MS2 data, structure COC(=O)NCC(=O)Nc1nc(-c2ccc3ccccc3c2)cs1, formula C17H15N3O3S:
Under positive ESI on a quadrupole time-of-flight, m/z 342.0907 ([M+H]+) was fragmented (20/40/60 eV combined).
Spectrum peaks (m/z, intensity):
peak_mz | int | Annotation
88.0394 | 8 | C3H6NO2+
141.0704 | 15 | 
152.0625 | 11 | 
167.0733 | 5 | 
168.0804 | 5 | 
184.0346 | 13 | 
185.0422 | 26 | 
200.0531 | 5 | 
227.0642 | 100 | C13H11N2S+
229.0614 | 6 | 
239.0637 | 3 | C14H11N2S+
253.0433 | 20 | C14H9N2OS+
285.0697 | 15 | 
310.0647 | 5 | C16H12N3O2S+
342.0913 | 35 | C17H16N3O3S+
CCS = 181.1
